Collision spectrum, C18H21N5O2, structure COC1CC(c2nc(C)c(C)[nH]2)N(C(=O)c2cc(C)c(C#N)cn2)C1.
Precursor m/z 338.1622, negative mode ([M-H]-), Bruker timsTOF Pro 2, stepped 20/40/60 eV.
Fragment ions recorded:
117.046 122 = C7H5N2-; 133.041 45 = C7H5N2O-; 133.077 113 = C8H9N2-; 142.041 125 = C8H4N3-; 143.061 23 = C9H7N2-; 160.052 214 = C8H6N3O-; 160.087 32 = C9H10N3-; 188.081 45 = C10H10N3O-;
306.138 999 = C17H16N5O-; 338.163 42 = C18H20N5O2-
CCS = 179.1
